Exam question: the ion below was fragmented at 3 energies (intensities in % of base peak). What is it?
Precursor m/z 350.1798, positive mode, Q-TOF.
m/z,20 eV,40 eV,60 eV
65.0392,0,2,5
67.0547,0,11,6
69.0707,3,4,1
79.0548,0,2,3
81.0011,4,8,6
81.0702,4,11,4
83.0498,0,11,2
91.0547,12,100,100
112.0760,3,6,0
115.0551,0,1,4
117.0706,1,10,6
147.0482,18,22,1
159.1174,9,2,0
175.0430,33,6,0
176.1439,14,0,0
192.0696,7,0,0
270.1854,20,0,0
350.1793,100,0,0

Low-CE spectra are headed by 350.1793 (C19H28NO3S+); high-CE spectra are headed by 91.0547 (C7H7+).
Give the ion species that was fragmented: [M+H]+. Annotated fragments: 270.1854 C18H24NO+; 176.1439 C12H18N+; 175.0430 C7H11O3S+; 147.0482 C6H11O2S+; 117.0706 C9H9+; 91.0547 C7H7+; 83.0498 C5H7O+; 81.0702 C6H9+. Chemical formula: C19H27NO3S. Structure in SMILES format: CS(=O)(=O)CC1(CC(=O)NCC2(Cc3ccccc3)CCC2)CC1.
